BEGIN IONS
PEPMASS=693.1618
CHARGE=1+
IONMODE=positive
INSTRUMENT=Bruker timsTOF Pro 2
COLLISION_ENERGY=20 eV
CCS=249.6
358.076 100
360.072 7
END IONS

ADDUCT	[2M+Na]+
FORMULA	C16H18ClN3OS
